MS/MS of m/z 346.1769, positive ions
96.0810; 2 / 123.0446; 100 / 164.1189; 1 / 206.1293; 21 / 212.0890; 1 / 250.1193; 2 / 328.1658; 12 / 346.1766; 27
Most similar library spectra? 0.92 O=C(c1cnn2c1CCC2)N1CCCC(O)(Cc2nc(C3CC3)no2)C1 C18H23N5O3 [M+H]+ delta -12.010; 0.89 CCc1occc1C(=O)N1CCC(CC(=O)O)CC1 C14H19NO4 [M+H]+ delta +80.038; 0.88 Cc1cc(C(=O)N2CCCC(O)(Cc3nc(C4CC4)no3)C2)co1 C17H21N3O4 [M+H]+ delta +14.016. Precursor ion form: [M+H]+. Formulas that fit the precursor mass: C18H23N3O4 (+2.2 ppm), C17H26F2NO2P (+7.8 ppm), C16H22F3N3O2 (+9.3 ppm); 47 CHNOPSFCl formulas within 10 ppm. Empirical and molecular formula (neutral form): C18H23N3O4. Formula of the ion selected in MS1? C18H24N3O4+. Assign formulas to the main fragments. 328.1658 C18H22N3O3+, 206.1293 C11H16N3O+, 123.0446 C7H7O2+. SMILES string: C1N(C(=O)c2c(C)coc2C)CCCC1(O)Cc1nc(C2CC2)no1. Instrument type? Bruker timsTOF Pro 2. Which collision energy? 20 eV. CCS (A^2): 179.6.
